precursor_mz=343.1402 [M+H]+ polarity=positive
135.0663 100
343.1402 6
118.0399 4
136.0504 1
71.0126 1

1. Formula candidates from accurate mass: C17H18N4O4 (+0.3 ppm), C17H26O3S2 (+1.7 ppm), C11H24Cl2N6O2 (-2.5 ppm), C11H19N8O3P (+3.4 ppm), C15H23N2O5P (-4.5 ppm); 34 CHNOPSFCl formulas within 5 ppm
2. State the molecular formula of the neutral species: C17H18N4O4
3. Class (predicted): Nucleosides, nucleotides, and analogues / Pyrrolopyrimidine nucleosides and nucleotides
4. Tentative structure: Nc1ncnc2c1ccn2C1OC(C(O)c2ccccc2)C(O)C1O
5. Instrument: Orbitrap ID-X
6. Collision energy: NCE 20/30/60 merged
